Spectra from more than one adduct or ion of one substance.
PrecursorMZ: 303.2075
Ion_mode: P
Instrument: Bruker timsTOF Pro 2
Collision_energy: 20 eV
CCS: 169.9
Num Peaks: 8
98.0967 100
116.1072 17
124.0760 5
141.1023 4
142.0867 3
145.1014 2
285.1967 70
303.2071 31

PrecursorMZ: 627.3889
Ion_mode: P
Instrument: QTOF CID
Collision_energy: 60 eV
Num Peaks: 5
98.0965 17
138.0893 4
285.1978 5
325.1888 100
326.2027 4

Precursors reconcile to 302.2002 from 303.2075 as [M+H]+; 302.1998 from 627.3889 as [2M+Na]+.
Top-ranked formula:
C18H26N2O2
Major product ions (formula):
from the [M+H]+ precursor, 285.1967 C18H25N2O+, 141.1023 C7H13N2O+, 124.0760 C7H10NO+, 116.1072 C6H14NO+, 98.0967 C6H12N+
Elucidated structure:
CC1(O)CCCN(C(=O)NCC2(c3ccccc3)CCC2)C1
Name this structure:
3-hydroxy-3-methyl-N-[(1-phenylcyclobutyl)methyl]piperidine-1-carboxamide
